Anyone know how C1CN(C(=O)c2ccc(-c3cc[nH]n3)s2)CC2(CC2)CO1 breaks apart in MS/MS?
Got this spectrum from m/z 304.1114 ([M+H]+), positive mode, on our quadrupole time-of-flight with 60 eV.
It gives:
177.012;478  149.017;290  122.007;519  121.011;694  105.045;999  94.995;70  78.034;81  77.039;313.
Ion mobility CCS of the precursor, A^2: 170.5
